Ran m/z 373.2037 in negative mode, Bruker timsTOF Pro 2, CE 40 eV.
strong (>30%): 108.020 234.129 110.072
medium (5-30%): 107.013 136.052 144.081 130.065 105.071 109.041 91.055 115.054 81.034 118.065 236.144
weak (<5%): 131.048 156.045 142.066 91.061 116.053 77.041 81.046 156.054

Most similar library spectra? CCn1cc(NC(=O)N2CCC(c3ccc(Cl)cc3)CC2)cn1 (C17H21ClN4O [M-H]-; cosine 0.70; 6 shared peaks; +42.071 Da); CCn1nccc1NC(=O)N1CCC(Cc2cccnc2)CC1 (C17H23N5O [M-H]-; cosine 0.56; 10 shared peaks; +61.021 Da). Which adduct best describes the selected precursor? [M-H]-. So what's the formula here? C23H26N4O. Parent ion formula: C23H25N4O-. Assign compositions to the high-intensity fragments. 234.129 C17H16N-; 110.072 C5H8N3-; 108.020 C4H2N3O-. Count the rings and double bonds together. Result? 13. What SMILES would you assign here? CCn1cc(NC(=O)N(Cc2ccc(C)cc2)C2CCc3ccccc32)cn1.
